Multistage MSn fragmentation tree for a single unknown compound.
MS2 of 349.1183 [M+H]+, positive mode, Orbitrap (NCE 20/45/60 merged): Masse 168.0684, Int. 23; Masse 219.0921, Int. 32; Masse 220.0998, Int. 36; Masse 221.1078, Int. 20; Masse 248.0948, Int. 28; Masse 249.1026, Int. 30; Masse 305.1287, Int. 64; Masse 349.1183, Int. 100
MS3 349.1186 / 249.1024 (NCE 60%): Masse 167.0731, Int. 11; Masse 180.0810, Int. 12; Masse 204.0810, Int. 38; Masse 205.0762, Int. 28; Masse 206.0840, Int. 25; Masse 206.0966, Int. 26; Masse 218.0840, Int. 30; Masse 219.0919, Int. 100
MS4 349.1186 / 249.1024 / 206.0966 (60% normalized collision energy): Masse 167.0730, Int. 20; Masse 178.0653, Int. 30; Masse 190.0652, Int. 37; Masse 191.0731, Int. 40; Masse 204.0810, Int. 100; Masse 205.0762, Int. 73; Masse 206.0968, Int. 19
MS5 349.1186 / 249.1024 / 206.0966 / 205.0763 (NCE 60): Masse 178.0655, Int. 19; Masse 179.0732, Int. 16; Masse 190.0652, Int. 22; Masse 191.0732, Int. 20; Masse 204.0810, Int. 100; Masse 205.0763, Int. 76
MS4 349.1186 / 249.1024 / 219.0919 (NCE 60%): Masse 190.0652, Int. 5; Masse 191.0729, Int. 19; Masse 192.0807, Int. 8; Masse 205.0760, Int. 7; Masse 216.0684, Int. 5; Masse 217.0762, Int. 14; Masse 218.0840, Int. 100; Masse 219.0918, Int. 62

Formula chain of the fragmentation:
C20H17N2O4+, minus C4H4O3 gives C16H13N2O+, minus CHNO gives C15H12N+
C20H17N2O4+, minus C4H4O3 gives C16H13N2O+, minus CH2O gives C15H11N2+
formula: C20H16N2O4
smiles: CCC1(O)C(=O)OCc2c1cc1n(c2=O)Cc2cc3ccccc3nc2-1
name: camptothecin
reported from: Camptotheca acuminata, Nothapodytes nimmoniana, Ophiorrhiza pumila, among others
